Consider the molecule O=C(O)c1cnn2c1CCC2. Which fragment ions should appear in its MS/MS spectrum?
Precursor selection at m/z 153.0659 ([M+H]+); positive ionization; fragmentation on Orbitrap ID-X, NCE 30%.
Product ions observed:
{80.049, 22}; {81.044, 22}; {97.076, 16}; {107.060, 34}; {109.076, 28}; {125.034, 18}; {135.055, 100}; {153.066, 84}
